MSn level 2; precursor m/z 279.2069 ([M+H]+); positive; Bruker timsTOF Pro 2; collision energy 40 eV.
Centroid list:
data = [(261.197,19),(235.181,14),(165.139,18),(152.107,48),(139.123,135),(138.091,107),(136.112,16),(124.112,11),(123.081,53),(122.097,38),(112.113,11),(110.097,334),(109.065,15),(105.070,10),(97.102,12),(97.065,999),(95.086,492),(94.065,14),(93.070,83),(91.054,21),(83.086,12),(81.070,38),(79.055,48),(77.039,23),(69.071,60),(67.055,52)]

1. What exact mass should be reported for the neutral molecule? 278.1994
2. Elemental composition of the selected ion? C16H27N2O2+
3. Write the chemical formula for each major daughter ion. 139.123 C8H15N2+; 138.091 C8H12NO+; 123.081 C8H11O+; 110.097 C7H12N+; 97.065 C6H9O+; 95.086 C7H11+; 93.070 C7H9+; 69.071 C5H9+
4. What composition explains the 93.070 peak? C7H9+
5. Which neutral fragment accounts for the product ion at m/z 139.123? C8H12O2
6. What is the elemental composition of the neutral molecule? C16H26N2O2
7. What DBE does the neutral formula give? 5
8. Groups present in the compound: amide, nitrile
9. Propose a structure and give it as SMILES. CC1OC(C)C(C(=O)NCC2(C#N)CCCCC2)C1C
